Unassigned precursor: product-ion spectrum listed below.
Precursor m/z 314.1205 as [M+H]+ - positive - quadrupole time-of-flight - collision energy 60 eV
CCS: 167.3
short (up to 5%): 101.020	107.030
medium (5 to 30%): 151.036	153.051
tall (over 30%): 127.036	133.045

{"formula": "C15H17F2NO4", "groups": "carboxylic acid; amide; methoxy; benzene ring; aryl fluoride", "smiles": "O=C(C1CC1c1c(F)cccc1F)N(CCOC)CC(=O)O", "name": "2-{1-[2-(2,6-difluorophenyl)cyclopropyl]-N-(2-methoxyethyl)formamido}acetic acid"}
